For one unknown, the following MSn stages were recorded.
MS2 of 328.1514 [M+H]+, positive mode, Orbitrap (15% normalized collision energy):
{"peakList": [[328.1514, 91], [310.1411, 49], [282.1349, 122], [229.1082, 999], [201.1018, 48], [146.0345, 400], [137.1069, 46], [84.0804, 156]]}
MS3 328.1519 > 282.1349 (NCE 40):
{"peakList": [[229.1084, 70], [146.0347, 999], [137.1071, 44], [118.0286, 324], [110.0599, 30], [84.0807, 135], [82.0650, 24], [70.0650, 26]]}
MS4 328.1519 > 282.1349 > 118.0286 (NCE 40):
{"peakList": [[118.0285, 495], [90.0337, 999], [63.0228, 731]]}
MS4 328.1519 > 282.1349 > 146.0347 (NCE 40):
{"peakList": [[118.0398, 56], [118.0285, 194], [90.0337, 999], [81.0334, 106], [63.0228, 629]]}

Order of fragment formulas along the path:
C15H18N7O2+ -(H2N2O)-> C15H16N5O+ -(C8H12N2)-> C7H4N3O+
Formula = C15H17N7O2
Smiles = O=C(c1ccc2n[nH]nc2c1)N1CCCC(n2cc(CO)nn2)C1
